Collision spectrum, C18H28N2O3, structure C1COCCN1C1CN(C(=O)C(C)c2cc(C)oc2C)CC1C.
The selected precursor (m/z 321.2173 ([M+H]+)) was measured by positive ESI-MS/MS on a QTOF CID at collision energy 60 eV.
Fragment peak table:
67.041,0.03
67.054,0.05
77.039,0.02
79.055,0.03
81.070,0.08
82.066,0.02
84.081,0.11
93.069,0.02
94.066,0.02
95.050,0.11
95.086,0.14
100.076,0.17
105.070,0.05
111.054,0.02
112.076,0.04
123.081,1.00
129.102,0.04
155.082,0.06
CCS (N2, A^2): 172.5
